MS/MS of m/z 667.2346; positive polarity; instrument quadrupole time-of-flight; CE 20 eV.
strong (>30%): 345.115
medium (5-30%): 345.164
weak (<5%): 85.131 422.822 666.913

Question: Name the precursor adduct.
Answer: [2M+Na]+
Question: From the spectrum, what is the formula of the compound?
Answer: C15H16F2N4O2
